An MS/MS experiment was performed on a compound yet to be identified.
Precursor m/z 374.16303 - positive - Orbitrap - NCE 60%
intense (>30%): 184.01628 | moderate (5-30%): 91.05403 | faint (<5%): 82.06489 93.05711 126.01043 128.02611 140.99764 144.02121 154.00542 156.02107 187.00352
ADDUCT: [M+H]+
DIAGNOSTIC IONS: 91.05403 = benzyl/tropylium
FORMULA: C20H24ClN3O2
RDBE: 10
SMILES: COc1cc(N)c(Cl)cc1C(=O)NC1CCN(Cc2ccccc2)CC1
NAME: Clebopride
